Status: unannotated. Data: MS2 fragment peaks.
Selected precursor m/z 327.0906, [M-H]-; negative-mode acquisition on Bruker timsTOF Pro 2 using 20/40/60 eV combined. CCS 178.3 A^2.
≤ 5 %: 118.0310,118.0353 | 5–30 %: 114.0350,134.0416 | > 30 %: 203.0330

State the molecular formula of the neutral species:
C16H13FN4O3
Title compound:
4-fluoro-2-methyl-N-{[3-(3-nitrophenyl)-1,2,4-oxadiazol-5-yl]methyl}aniline
Elucidated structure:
Cc1cc(F)ccc1NCc1nc(-c2cccc([N+](=O)[O-])c2)no1
